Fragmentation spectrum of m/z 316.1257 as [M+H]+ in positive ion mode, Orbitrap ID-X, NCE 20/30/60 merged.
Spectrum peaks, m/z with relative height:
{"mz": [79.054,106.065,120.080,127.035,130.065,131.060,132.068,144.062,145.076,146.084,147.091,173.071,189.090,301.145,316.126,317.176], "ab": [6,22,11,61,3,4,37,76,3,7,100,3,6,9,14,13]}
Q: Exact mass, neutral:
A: 315.1183
Q: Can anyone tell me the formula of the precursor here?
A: C17H16F2N3O+
Q: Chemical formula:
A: C17H15F2N3O
Q: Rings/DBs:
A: 11
Q: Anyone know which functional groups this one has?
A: urea, benzene ring, indole, aryl fluoride
Q: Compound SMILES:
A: Cn1cc(NC(=O)NCc2c(F)cccc2F)c2ccccc21
